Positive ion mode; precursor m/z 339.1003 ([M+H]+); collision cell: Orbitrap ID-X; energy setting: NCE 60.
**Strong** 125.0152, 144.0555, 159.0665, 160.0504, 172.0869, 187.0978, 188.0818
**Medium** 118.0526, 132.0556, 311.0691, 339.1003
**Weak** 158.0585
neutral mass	338.0934
fragments	311.0691 C16H12ClN4O+, 187.0978 C10H11N4+, 159.0665 C8H7N4+, 158.0585 C8H6N4+, 125.0152 C7H6Cl+, 118.0526 C7H6N2+
neutral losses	C2H4 (ethylene) to 311.0691
formula	C18H15ClN4O
rdbe	13
groups	benzene ring; imidazole; aryl chloride
smiles	CCn1cnc2ccc(-c3noc(Cc4ccc(Cl)cc4)n3)cc21
name	6-{5-[(4-CHLOROPHENYL)METHYL]-1,2,4-OXADIAZOL-3-YL}-1-ETHYL-1H-1,3-BENZODIAZOLE
